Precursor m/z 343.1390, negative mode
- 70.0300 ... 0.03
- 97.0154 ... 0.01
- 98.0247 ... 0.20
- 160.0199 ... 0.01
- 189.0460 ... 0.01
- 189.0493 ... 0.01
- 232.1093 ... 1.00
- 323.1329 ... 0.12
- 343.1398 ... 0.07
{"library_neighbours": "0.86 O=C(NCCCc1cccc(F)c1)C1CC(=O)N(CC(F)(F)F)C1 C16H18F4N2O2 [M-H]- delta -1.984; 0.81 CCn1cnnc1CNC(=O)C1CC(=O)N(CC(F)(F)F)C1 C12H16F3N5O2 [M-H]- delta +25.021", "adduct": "[M-H]-", "candidate_formulas": "C15H19F3N4O2 (+0.8 ppm), C14H26F2O5S (-1.8 ppm), C12H29ClN4OS2 (-2.5 ppm), C18H26F2S2 (+5.5 ppm), C16H28Cl2F2O (-6.5 ppm); 64 CHNOPSFCl formulas within 10 ppm", "formula": "C15H19F3N4O2", "fragments": "323.1329 C15H17F2N4O2-, 232.1093 C12H14N3O2-, 98.0247 C4H4NO2-", "smiles": "Cn1ncc2c1CCCC2NC(=O)C1CC(=O)N(CC(F)(F)F)C1", "name": "N-(1-methyl-4,5,6,7-tetrahydro-1H-indazol-4-yl)-5-oxo-1-(2,2,2-trifluoroethyl)pyrrolidine-3-carboxamide", "instrument": "Bruker timsTOF Pro 2", "collision_energy": "stepped 20/40/60 eV", "ccs": "180.2"}
